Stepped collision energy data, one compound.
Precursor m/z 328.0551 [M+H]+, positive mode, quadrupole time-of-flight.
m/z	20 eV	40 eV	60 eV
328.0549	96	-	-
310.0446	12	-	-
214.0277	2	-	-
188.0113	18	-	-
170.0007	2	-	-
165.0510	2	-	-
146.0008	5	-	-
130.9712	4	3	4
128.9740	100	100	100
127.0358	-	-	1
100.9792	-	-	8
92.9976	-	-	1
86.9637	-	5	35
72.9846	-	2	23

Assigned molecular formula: C15H12ClF2NO3. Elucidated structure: O=C(c1ccoc1Cl)N1CC(O)CC1c1cc(F)ccc1F. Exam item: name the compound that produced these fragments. 1-(2-chlorofuran-3-carbonyl)-5-(2,5-difluorophenyl)pyrrolidin-3-ol.
